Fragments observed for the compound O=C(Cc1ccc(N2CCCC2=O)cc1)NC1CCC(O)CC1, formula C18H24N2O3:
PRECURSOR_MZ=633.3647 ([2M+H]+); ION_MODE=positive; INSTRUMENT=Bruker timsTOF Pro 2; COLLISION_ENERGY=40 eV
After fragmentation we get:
# above 30% of base peak
299.176 [C18H23N2O2+]
# 5-30%
98.097 [C6H12N+] 174.093 [C11H12NO+] 219.114 [C12H15N2O2+] 317.187 [C18H25N2O3+]
# below 5%
202.088 [C12H12NO2+]
Ion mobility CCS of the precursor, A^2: 257.8
